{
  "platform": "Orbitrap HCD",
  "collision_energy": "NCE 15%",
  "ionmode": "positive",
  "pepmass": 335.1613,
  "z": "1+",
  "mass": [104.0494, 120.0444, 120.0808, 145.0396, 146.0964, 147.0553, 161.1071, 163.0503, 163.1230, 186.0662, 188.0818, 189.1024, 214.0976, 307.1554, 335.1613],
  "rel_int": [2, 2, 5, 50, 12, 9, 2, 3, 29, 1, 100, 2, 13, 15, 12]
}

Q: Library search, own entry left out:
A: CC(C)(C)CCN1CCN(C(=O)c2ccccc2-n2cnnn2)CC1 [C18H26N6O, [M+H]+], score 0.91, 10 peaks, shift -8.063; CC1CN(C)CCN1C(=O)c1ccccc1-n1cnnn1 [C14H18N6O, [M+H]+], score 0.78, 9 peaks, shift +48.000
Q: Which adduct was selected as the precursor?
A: [M+H]+
Q: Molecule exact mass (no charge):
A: 334.1542
Q: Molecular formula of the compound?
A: C18H18N6O
Q: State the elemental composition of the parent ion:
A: C18H19N6O+
Q: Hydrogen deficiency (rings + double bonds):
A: 13
Q: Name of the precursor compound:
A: (4-phenylpiperazin-1-yl)-[2-(tetrazol-1-yl)phenyl]methanone
Q: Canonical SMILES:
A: c1nnnn1-c1ccccc1C(=O)N1CCN(c2ccccc2)CC1
